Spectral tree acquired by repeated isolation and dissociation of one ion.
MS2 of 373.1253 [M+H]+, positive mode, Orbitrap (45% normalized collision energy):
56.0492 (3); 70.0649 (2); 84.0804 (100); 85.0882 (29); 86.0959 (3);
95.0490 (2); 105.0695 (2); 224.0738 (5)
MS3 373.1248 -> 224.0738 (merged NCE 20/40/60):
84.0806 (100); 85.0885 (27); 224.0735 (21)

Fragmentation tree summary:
C16H25N2O4S2+ -(C5H11NO2S)-> C11H14NO2S+
Formula	C16H24N2O4S2
Name	1-{[3-(1-piperidinylsulfonyl)phenyl]sulfonyl}piperidine
Smiles	O=S(=O)(c1cccc(S(=O)(=O)N2CCCCC2)c1)N1CCCCC1
